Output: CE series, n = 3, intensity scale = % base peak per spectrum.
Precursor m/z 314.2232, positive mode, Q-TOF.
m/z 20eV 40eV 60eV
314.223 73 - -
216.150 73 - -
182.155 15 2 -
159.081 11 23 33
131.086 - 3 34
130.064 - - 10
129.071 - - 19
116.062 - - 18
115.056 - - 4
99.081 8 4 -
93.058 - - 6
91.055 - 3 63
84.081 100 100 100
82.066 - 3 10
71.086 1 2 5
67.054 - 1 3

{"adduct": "[M+H]+", "fragments": "216.150 C13H18N3+; 182.155 C11H20NO+; 131.086 C10H11+; 130.064 C9H8N+; 129.071 C10H9+; 116.062 C9H8+; 91.055 C7H7+; 84.081 C5H10N+", "formula": "C19H27N3O", "smiles": "CC(C)(C)CC(=O)N1CCC(Nc2ccc(CC#N)cc2)CC1"}
